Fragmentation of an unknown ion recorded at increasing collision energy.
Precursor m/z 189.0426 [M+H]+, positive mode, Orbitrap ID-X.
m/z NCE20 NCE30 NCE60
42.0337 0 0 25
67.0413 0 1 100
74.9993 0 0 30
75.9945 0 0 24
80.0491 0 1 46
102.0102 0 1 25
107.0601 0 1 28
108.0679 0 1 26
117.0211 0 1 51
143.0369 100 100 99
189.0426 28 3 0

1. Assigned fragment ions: 143.0369 C6H8ClN2+, 117.0211 C4H6ClN2+, 108.0679 C6H8N2+, 107.0601 C6H7N2+
2. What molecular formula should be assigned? C7H9ClN2O2
3. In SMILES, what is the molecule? Cc1c(Cl)cnn1C(C)C(=O)O
